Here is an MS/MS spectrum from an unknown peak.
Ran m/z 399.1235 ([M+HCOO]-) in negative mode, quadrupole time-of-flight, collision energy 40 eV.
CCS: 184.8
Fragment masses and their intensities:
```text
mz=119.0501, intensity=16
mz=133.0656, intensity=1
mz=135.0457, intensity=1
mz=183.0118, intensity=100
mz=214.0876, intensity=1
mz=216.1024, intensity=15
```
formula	C16H22N2O5S
smiles	CNC(=O)CC1(O)CCCN(S(=O)(=O)c2ccc3c(c2)COC3)C1
name	2-[1-(1,3-dihydro-2-benzofuran-5-sulfonyl)-3-hydroxypiperidin-3-yl]-N-methylacetamide
